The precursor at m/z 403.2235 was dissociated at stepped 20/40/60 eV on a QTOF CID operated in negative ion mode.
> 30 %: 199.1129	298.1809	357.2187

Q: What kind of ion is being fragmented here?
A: [M+HCOO]-
Q: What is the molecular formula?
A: C21H30N2O3
Q: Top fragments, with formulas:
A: 357.2187 C21H29N2O3-; 298.1809 C19H24NO2-; 199.1129 C14H15O-
Q: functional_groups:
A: amide, alcohol, benzene ring, piperidine
Q: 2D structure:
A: Cc1ccccc1C1(C(=O)N2CCCC(O)(CC(N)=O)C2)CCCCC1
